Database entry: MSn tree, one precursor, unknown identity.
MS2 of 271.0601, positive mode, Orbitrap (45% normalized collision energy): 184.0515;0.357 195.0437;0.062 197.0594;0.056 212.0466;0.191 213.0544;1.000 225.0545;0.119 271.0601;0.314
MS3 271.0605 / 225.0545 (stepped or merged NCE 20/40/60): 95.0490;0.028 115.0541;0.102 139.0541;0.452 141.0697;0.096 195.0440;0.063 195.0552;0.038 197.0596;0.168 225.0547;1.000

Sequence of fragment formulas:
C15H11O5+, minus CH2O2 gives C14H9O3+
Adduct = [M+H]+
Formula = C15H10O5
Name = 2-((9-oxo-9H-xanthen-3-yl)oxy)acetic acid
Smiles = C(Oc1ccc2c(=O)c3ccccc3oc2c1)C(=O)O
